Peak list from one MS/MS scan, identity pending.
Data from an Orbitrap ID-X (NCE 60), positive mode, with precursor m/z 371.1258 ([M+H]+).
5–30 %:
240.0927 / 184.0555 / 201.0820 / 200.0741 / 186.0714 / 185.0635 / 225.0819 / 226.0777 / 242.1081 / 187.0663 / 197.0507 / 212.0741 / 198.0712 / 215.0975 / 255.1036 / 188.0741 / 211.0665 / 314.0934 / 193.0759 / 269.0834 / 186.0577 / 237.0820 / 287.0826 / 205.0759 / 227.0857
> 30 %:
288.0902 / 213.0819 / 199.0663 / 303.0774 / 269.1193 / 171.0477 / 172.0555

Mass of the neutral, [M+H]+ basis: 371.1258 - 1.0073 = 370.1185 Da
5 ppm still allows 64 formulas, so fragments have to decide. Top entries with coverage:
C10H23N6O5PS -0.8 ppm, 90%
C17H15FN6O3 -1.2 ppm, 92%
C11H23ClN6O4S -1.3 ppm, 90%
Chosen: C17H15FN6O3. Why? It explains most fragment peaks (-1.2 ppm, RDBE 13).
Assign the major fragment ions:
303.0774 C16H8FN6+, loss of CH8O3
213.0819 C13H10FN2+, loss of C4H6N4O3
201.0820 C12H10FN2+, loss of C5H6N4O3
200.0741 C12H9FN2+, loss of C5H7N4O3
199.0663 C12H8FN2+, loss of C5H8N4O3
185.0635 C12H8FN+, loss of C5H8N5O3
184.0555 C12H7FN+, loss of C5H9N5O3
172.0555 C11H7FN+, loss of C6H9N5O3
171.0477 C11H6FN+, loss of C6H10N5O3
Fragment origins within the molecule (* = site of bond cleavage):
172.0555 *c1ccc(-c2ccc(*)nc2)c(F)c1
171.0477 *c1ccc(-c2ccc(*)nc2)c(F)c1
Class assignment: Pyridines and derivatives / Phenylpyridines
Thus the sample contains Tedizolid (C17H15FN6O3), drawn as Cn1nnc(-c2ccc(-c3ccc(N4CC(CO)OC4=O)cc3F)cn2)n1.
